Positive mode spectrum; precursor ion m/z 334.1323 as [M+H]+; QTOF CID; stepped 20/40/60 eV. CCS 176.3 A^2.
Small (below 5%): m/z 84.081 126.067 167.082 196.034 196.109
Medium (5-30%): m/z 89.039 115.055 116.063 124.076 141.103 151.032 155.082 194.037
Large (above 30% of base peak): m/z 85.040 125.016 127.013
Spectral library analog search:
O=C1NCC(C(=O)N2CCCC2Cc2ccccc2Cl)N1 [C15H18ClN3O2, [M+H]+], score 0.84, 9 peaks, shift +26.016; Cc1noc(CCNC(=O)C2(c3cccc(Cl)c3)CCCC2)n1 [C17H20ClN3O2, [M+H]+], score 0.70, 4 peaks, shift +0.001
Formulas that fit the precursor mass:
C17H20ClN3O2 (+1.9 ppm), C12H26ClFNO4P (-6.5 ppm), C18H23NOS2 (+8.8 ppm), C12H18ClF2N7 (-9.0 ppm); 59 CHNOPSFCl formulas within 10 ppm
Assigned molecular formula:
C17H20ClN3O2
Key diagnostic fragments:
125.016 = chlorobenzyl
Structural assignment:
Cc1noc(C(C)C)c1NC(=O)N1CCC1c1ccc(Cl)cc1
Chemical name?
2-(4-chlorophenyl)-N-[3-methyl-5-(propan-2-yl)-1,2-oxazol-4-yl]azetidine-1-carboxamide
